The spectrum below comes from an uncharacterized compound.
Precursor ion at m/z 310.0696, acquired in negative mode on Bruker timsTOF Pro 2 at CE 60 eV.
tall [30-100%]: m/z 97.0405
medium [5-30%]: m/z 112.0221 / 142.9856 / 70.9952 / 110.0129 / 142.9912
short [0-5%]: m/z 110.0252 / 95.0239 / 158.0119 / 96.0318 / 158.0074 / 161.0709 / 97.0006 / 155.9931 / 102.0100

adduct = [M-H]-
formula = C13H17N3O2S2
groups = amide; thioether; thiazole
smiles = CCc1nc(CSC(C)C(=O)Nc2cc(C)no2)cs1
name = 2-{[(2-ethyl-1,3-thiazol-4-yl)methyl]sulfanyl}-N-(3-methyl-1,2-oxazol-5-yl)propanamide
